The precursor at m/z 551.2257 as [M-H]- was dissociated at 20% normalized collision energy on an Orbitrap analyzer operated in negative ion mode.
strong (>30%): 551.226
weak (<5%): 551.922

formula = C30H31F3N4O3
rdbe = 16
